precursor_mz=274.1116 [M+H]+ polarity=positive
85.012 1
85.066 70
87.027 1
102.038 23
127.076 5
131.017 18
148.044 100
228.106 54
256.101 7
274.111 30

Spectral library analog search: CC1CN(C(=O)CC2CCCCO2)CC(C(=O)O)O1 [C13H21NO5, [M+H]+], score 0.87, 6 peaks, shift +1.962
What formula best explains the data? C12H19NO4S
Annotated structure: O=C(CC1CCCCO1)NC1(C(=O)O)CCSC1
Which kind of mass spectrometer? Bruker timsTOF Pro 2
Collision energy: 20 eV
CCS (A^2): 159.4
